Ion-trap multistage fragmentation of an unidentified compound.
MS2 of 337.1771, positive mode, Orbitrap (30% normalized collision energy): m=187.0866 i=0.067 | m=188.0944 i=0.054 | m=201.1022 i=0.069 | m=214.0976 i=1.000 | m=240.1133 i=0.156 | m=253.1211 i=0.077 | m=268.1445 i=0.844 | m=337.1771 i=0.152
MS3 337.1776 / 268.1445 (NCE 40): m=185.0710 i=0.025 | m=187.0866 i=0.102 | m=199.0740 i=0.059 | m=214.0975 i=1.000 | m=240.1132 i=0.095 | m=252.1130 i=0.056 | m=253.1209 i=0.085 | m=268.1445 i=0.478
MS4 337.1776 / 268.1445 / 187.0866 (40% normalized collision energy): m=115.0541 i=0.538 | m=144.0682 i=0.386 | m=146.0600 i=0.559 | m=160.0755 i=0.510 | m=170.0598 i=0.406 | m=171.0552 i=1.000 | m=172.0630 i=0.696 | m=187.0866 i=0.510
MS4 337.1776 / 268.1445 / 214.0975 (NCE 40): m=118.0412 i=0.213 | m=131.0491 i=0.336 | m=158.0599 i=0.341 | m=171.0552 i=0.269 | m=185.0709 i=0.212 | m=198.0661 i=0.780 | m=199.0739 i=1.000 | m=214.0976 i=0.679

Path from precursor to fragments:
C18H21N6O+, minus C2H3N3 gives C16H18N3O+, minus C5H7N gives C11H11N2O+
C18H21N6O+, minus C2H3N3 gives C16H18N3O+, minus C4H6 gives C12H12N3O+
1. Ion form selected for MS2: [M+H]+
2. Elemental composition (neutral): C18H20N6O
3. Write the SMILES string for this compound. COc1ccccc1-c1ccc(N2CCC(n3ccnn3)CC2)nn1
